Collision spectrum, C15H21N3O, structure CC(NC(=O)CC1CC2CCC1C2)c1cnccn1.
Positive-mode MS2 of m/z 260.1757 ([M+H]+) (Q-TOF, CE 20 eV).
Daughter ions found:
> 67.054 : 3 C5H7+
> 107.061 : 24 C6H7N2+
> 109.102 : 29 C8H13+
> 124.087 : 100 C6H10N3+
> 137.096 : 10 C9H13O+
> 242.166 : 2 C15H20N3+
> 260.176 : 29 C15H22N3O+
Ion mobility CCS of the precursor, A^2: 164.8
